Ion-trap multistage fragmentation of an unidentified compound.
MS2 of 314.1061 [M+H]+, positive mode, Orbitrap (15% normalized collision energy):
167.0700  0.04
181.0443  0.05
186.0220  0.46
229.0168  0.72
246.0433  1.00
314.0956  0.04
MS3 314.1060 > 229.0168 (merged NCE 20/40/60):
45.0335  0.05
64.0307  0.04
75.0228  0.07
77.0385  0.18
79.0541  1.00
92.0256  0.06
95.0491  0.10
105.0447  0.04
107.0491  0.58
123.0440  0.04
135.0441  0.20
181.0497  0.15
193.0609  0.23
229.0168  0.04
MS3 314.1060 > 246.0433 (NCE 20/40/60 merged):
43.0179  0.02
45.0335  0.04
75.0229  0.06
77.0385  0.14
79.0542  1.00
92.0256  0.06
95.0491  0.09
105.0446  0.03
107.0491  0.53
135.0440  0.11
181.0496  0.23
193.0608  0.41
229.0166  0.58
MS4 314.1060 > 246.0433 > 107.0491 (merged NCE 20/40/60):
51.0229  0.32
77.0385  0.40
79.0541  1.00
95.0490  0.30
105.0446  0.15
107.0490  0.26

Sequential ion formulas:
C14H20NO5S+ -(C5H11N)-> C9H9O5S+
C14H20NO5S+ -(C5H8)-> C9H12NO5S+ -(C2H5NO4S)-> C7H7O+
Elemental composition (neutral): C14H19NO5S
Translate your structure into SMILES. COC(=O)COc1ccc(S(=O)(=O)NC2CCCC2)cc1
What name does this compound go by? methyl {4-[(cyclopentylamino)sulfonyl]phenoxy}acetate
